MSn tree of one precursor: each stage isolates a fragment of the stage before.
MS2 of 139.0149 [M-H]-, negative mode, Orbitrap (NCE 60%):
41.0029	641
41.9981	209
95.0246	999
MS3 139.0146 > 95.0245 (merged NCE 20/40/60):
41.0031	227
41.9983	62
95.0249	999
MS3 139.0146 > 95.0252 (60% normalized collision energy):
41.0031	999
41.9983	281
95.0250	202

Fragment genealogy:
C5H3N2O3- -(CO2)-> C4H3N2O-
C5H3N2O3- -(CO2)-> C4H3N2O-
Formula	C5H4N2O3
Smiles	O=C(O)c1cnc[nH]c1=O
